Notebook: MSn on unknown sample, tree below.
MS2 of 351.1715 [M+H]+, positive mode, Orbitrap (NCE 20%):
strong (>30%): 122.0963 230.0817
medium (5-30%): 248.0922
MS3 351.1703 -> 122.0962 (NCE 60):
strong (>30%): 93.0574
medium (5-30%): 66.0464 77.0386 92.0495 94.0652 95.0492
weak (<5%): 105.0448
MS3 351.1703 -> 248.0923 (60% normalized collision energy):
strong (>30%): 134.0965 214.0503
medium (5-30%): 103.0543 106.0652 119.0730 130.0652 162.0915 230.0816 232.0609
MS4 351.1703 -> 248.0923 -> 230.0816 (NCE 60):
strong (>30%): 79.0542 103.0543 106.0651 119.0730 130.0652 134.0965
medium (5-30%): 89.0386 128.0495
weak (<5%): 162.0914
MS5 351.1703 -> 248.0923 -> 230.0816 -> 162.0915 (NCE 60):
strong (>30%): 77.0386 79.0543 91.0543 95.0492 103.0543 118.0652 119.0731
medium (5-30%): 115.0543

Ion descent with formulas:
C21H23N2O3+ -(C13H11NO3)-> C8H12N+
- Which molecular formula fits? C21H22N2O3
- Can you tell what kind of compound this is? Anilides
- Putative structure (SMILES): CCc1cccc2c1c(O)c(C(=O)N(CC)c1ccccc1)c(=O)n2C
- Give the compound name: Paquinimod
